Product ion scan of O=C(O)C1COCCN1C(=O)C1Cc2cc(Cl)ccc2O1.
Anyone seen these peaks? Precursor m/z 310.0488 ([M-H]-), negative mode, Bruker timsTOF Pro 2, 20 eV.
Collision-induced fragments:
mz:86.0605, abundance:8, ion:C4H8NO-
mz:130.0516, abundance:6, ion:C5H8NO3-
mz:150.9954, abundance:4, ion:C8H4ClO-
mz:153.0111, abundance:19, ion:C8H6ClO-
mz:170.0462, abundance:11, ion:C7H8NO4-
mz:178.9904, abundance:31, ion:C9H4ClO2-
mz:197.0008, abundance:100
mz:266.0587, abundance:67, ion:C13H13ClNO3-
mz:310.0488, abundance:16, ion:C14H13ClNO5-
CCS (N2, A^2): 179.5
